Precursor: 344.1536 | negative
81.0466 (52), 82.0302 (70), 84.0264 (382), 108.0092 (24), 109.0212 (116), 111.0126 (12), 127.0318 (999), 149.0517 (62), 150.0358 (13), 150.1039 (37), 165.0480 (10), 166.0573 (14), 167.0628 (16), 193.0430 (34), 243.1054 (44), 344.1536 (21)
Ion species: [M-H]-. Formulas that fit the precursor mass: C16H27NO5S (-0.3 ppm), C17H20FN5O2 (+2.2 ppm), C10H28N5O4PS (+2.6 ppm), C12H27NO10 (-7.6 ppm); 49 CHNOPSFCl formulas within 10 ppm. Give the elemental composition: C17H20FN5O2. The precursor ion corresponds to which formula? C17H19FN5O2-. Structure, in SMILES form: [nH]1cc(F)cc1C(=O)NC1CCC(=O)N(C2CC2)C1c1ccnn1C. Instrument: Bruker timsTOF Pro 2. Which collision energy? 40 eV. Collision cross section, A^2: 180.4.
